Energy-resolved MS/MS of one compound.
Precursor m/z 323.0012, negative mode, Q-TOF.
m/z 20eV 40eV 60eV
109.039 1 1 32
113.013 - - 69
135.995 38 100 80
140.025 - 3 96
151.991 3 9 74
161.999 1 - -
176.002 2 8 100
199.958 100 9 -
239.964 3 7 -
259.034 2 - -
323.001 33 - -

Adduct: [M-H]-
Fragments: 199.958 C7H3ClNO2S-, 135.995 C7H3ClN-
Formula: C12H9ClN4O3S
Smiles: N#Cc1ccc(S(=O)(=O)Nc2noc(C3CC3)n2)c(Cl)c1
